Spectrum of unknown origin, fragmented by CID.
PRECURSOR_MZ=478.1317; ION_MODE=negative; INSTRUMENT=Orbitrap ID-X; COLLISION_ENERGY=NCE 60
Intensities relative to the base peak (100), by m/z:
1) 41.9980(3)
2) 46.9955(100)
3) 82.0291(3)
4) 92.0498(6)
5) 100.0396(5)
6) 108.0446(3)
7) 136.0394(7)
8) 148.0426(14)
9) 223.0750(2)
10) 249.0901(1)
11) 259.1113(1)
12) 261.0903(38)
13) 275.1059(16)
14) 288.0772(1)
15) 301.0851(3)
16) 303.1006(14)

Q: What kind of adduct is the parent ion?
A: [M-H]-
Q: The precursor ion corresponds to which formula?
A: C26H24NO6S-
Q: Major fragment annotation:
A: 303.1006 C20H15O3-, 275.1059 C19H15O2-, 261.0903 C18H13O2-, 148.0426 C5H10NO2S-, 46.9955 CH3S-
Q: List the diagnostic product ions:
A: 41.9980 = cyanate
Q: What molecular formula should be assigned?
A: C26H25NO6S
Q: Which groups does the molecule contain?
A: carboxylic acid; amide; thioether; benzene ring; furan
Q: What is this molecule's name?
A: EiM07-29218
Q: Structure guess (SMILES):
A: CSCCC(NC(=O)Cc1c(C)c2cc3c(-c4ccc(C)cc4)coc3cc2oc1=O)C(=O)O
